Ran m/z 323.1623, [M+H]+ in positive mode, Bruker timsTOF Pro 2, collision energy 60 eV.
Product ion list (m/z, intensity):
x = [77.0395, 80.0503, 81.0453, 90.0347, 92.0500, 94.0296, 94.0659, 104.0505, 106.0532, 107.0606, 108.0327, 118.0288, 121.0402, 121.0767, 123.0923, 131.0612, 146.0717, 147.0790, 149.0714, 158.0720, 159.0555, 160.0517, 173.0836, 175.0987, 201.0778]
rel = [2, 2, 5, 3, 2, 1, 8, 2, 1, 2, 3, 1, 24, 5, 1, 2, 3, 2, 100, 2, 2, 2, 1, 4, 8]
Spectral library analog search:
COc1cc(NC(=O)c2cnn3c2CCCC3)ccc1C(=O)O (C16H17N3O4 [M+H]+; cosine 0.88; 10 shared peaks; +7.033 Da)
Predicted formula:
C17H18N6O
Precursor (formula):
C17H19N6O+
Main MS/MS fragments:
201.0778 C10H9N4O+, 149.0714 C8H9N2O+, 121.0402 C6H5N2O+
Write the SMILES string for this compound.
Cn1cnnc1-c1cccc(NC(=O)c2cnn3c2CCCC3)c1
